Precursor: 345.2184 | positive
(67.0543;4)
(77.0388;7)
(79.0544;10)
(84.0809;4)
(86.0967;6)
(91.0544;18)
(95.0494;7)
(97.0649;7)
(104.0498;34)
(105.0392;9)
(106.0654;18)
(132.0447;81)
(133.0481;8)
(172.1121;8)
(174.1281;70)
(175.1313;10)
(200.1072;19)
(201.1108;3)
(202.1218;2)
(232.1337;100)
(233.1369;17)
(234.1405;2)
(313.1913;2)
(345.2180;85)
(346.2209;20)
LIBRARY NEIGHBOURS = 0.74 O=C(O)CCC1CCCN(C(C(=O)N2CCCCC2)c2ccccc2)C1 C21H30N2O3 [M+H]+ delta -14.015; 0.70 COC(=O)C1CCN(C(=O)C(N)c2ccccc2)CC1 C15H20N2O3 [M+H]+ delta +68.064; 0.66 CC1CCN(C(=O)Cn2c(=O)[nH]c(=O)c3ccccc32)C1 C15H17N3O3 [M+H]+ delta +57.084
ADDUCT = [M+H]+
NEUTRAL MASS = 344.2100
CANDIDATE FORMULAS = C13H28N8OS (+1.3 ppm), C10H29FN8O2S (-2.0 ppm), C20H28N2O3 (+3.3 ppm), C15H29ClN6O (+5.8 ppm), C17H29F5O (-7.9 ppm); 26 CHNOPSFCl formulas within 10 ppm
FORMULA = C20H28N2O3
DIAGNOSTIC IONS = 91.0544 = benzyl/tropylium, 77.0388 = phenyl
GROUPS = ester, amide, methoxy, secondary amine, benzene ring, piperidine
SMILES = COC(=O)C1CCCC1NC(C(=O)N1CCCCC1)c1ccccc1
INSTRUMENT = Bruker timsTOF Pro 2
COLLISION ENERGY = stepped 20/40/60 eV
CCS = 183.5
